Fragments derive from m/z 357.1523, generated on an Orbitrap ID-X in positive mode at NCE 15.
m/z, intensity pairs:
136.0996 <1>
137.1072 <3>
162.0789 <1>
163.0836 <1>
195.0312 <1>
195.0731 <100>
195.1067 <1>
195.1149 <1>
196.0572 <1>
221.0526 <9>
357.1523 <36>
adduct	[M+H]+
neutral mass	356.1449
precursor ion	C19H19F2N4O+
fragments	221.0526 C11H7F2N2O+; 195.0731 C10H9F2N2+
formula	C19H18F2N4O
rdbe	12
class	Organoheterocyclic compounds > Quinolines and derivatives > Haloquinolines
groups	aniline nitrogen; urea; benzene ring; pyridine; aryl fluoride
smiles	Cc1cc(NC(=O)Nc2ccc(N(C)C)cc2)c2cc(F)cc(F)c2n1
